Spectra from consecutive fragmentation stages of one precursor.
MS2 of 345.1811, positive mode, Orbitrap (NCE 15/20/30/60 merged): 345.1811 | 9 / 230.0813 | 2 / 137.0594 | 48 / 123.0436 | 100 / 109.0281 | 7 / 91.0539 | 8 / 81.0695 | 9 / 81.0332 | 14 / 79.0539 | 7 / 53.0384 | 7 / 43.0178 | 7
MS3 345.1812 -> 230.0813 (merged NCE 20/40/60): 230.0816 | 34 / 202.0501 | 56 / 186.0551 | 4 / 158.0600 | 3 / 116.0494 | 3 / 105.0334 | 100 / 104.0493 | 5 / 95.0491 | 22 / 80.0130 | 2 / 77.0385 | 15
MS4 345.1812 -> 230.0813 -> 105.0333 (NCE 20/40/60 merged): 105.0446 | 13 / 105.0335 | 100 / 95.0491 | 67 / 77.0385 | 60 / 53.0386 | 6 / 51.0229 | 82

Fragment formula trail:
C19H25N2O4+ -(C6H13NO)-> C13H12NO3+ -(C6H7NO2)-> C7H5O+
Ion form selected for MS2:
[M+H]+
Best-fit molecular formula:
C19H24N2O4
Inferred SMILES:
CCCc1occc1C(=O)N1CCN(C(=O)c2cc(C)oc2C)CC1
